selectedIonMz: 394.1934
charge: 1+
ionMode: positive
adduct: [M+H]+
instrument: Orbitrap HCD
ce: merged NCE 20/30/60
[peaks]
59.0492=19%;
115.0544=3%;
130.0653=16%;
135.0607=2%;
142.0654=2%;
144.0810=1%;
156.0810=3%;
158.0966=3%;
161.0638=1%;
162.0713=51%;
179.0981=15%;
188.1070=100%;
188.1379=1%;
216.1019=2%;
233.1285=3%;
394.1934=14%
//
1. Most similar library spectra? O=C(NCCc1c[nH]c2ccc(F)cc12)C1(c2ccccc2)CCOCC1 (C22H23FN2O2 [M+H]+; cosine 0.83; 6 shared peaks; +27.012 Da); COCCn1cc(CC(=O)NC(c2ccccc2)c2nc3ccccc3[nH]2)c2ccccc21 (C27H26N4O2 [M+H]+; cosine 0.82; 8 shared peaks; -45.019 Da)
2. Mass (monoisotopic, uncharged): 393.1853
3. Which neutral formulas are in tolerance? C23H24FN3O2 (+2.2 ppm), C17H26F3N3O4 (-3.6 ppm), C20H28ClF4N (+3.8 ppm); 39 CHNOPSFCl formulas within 5 ppm
4. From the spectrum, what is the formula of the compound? C23H24FN3O2
5. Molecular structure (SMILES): C(Cc1c[nH]c2ccc(F)cc12)NC(=O)Cc1cn(CCOC)c2ccccc12
6. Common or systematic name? N-[2-(5-fluoro-1H-indol-3-yl)ethyl]-2-[1-(2-methoxyethyl)-1H-indol-3-yl]acetamide
